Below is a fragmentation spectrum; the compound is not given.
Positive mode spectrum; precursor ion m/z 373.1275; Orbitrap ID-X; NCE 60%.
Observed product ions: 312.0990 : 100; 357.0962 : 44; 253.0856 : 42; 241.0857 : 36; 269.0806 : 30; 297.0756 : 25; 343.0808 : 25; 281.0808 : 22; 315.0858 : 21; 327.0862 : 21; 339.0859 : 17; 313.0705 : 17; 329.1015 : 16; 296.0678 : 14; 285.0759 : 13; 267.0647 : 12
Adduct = [M+H]+
Neutral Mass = 372.1209
Formula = C20H20O7
Groups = methoxy; benzene ring
Name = Quercetin pentamethyl ether
Smiles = COc1cc(OC)c2c(=O)c(OC)c(-c3ccc(OC)c(OC)c3)oc2c1
Main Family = Zingiberaceae
